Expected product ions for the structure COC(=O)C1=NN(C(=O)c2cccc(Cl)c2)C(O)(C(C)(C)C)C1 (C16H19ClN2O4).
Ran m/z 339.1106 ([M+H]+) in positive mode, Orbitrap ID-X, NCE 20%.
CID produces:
57.0696 (100, C4H9+), 138.9942 (46, C7H4ClO+), 223.0268 (2, C10H8ClN2O2+), 255.0528 (25, C11H12ClN2O3+), 279.0894 (4, C14H16ClN2O2+), 307.0845 (4, C15H16ClN2O3+)
